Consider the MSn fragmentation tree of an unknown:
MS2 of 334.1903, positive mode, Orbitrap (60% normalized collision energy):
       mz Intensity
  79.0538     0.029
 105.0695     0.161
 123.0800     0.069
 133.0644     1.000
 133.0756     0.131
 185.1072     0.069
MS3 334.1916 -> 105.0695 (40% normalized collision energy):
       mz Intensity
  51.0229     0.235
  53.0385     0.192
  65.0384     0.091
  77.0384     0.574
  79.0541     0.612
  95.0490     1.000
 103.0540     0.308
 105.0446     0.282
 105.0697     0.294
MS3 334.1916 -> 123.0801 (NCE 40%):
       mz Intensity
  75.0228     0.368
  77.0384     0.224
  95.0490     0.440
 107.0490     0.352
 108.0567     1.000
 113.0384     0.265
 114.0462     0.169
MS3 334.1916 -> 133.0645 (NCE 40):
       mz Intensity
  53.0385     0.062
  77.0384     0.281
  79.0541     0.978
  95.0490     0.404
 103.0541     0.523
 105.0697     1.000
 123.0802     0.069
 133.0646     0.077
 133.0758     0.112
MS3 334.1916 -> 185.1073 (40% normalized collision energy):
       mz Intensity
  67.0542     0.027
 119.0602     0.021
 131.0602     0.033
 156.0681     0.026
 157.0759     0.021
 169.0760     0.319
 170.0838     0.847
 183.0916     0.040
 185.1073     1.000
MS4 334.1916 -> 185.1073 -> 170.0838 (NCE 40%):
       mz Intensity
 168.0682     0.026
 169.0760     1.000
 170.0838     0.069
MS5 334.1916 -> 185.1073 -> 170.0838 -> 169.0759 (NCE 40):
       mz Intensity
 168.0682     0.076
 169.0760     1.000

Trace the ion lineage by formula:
C21H24N3O+ -(C13H15N3O)-> C8H9+
C21H24N3O+ -(C12H15N3)-> C9H9O+
C21H24N3O+ -(C9H11NO)-> C12H13N2+ -(CH3)-> C11H10N2+ -(H)-> C11H9N2+
So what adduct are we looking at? [M+H]+. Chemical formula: C21H23N3O. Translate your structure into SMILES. Cc1ccc(C(=O)N2CCCC(c3nc4ccccc4[nH]3)C2)cc1C. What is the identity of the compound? 2-[1-(3,4-dimethylbenzoyl)piperidin-3-yl]-1H-1,3-benzodiazole.
